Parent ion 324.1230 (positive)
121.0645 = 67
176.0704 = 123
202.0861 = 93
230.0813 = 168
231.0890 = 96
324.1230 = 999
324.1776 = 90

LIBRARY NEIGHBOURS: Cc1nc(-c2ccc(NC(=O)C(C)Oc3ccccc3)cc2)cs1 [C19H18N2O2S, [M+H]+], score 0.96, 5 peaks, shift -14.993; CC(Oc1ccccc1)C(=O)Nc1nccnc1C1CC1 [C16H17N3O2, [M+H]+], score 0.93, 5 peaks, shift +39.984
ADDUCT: [M+H]+
CANDIDATE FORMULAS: C19H17NO4 (-0.1 ppm), C9H21ClF3N5S (-0.3 ppm), C11H19ClFN5O3 (-1.0 ppm), C9H15F2N7O4 (+1.1 ppm), C11H21N3O6S (+1.9 ppm); 26 CHNOPSFCl formulas within 5 ppm
FORMULA: C19H17NO4
NAME: N-(4-methyl-2-oxo-2H-chromen-7-yl)-2-phenoxypropanamide
SMILES: c1(OC(C)C(=O)Nc2ccc3c(C)cc(=O)oc3c2)ccccc1
INSTRUMENT: Orbitrap ID-X
COLLISION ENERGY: NCE 20
